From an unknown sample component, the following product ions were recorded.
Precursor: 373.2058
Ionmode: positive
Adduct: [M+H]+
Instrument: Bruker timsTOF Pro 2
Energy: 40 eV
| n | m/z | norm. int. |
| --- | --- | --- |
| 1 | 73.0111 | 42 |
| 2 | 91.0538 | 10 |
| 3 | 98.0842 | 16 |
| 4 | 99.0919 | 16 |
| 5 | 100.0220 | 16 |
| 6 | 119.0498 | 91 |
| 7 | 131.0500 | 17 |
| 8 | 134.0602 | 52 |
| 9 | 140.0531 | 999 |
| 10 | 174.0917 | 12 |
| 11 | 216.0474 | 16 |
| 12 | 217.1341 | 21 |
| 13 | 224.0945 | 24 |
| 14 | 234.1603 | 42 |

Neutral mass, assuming [M+H]+: 373.2058 - 1.0073 = 372.1985 Da.
Taking C20H28N4OS from the 59 candidates at 10 ppm (+0.4 ppm error, RDBE 9).
Here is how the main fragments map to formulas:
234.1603 C13H20N3O+, loss of C7H9NS
140.0531 C7H10NS+, loss of C13H19N3O
134.0602 C8H8NO+, loss of C12H21N3S
119.0498 C8H7O+, loss of C12H22N4S
Portions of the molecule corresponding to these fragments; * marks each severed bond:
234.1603 *NC(=O)c1cccc(CN2CCN(C)CC2)c1
140.0531 *C(C)(C)c1ncc(C)s1
134.0602 *Cc1cccc(C(=O)N*)c1
119.0498 *Cc1cccc(C(*)=O)c1
The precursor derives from N-[2-(5-methyl-1,3-thiazol-2-yl)propan-2-yl]-3-[(4-methylpiperazin-1-yl)methyl]benzamide (C20H28N4OS), SMILES Cc1cnc(C(C)(C)NC(=O)c2cccc(CN3CCN(C)CC3)c2)s1.
